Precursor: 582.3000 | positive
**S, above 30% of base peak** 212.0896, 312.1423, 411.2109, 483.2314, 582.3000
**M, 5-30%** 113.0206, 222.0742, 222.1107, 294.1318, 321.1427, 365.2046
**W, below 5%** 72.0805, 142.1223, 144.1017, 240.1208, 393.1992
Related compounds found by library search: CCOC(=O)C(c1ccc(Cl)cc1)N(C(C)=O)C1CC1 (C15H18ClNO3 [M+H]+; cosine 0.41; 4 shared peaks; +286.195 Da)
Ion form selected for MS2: [M+Na]+
State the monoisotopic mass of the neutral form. 559.3105
Molecular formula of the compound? C26H45N3O10
Annotated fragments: 411.2109 C18H32N2NaO7+, 294.1318 C13H21NNaO5+, 212.0896 C8H15NNaO4+
Diagnostic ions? 72.0805 = valine immonium
Any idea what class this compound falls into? Depsipeptides
Which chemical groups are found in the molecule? carboxylic acid, ester, amide, alcohol
Best-matching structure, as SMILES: CC(O)C(=O)NC(C(=O)OC(C(=O)NC(C(=O)OC(C)C(=O)NC(C(=O)O)C(C)C)C(C)C)C(C)C)C(C)C
MS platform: Orbitrap ID-X
Which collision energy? stepped or merged NCE 20/45/60
